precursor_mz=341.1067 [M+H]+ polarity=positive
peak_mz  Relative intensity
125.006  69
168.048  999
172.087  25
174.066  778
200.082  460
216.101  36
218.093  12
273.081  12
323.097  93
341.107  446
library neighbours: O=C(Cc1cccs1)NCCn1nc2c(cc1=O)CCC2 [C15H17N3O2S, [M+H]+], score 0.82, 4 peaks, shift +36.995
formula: C17H16N4O2S
fragments: 200.082 C11H10N3O+; 174.066 C9H8N3O+; 168.048 C8H10NOS+
rdbe: 12
smiles: Cc1csc(C(=O)NCCn2ccn3nc(-c4ccco4)cc23)c1
instrument: Orbitrap ID-X
collision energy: NCE 20
